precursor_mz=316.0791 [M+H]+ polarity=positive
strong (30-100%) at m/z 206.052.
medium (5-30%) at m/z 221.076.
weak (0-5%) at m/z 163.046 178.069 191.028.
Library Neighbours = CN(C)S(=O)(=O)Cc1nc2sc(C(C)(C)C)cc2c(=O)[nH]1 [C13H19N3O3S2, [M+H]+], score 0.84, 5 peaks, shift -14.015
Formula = C12H17N3O3S2
Smiles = CNS(=O)(=O)Cc1nc2sc(C(C)(C)C)cc2c(=O)[nH]1
Instrument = Bruker timsTOF Pro 2
Collision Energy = 40 eV
Ccs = 172.4
